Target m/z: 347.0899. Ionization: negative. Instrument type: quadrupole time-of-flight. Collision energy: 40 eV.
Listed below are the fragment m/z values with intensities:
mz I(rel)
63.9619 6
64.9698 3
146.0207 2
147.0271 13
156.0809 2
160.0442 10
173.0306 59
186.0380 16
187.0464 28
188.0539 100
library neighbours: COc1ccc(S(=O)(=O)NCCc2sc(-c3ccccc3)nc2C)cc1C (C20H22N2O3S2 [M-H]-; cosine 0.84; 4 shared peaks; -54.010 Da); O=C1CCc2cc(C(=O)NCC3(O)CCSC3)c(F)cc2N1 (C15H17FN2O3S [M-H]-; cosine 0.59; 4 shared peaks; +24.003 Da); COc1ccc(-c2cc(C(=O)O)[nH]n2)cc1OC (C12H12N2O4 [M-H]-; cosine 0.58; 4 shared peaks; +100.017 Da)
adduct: [M-H]-
neutral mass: 348.0966
formula: C17H20N2O2S2
name: 2,2-dimethyl-4-[(4-methyl-2-phenyl-1,3-thiazol-5-yl)methanesulfonyl]butanenitrile
smiles: Cc1nc(-c2ccccc2)sc1CS(=O)(=O)CCC(C)(C)C#N
